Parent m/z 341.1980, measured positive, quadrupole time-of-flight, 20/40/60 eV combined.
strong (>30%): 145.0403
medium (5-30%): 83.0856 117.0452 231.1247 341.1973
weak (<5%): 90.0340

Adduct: [M+H]+
Formula: C19H24N4O2
Groups: amide; benzene ring; piperazine; imidazole
Smiles: O=C(c1ccc2[nH]cnc2c1)N1CCN(C(=O)C2CCCCC2)CC1
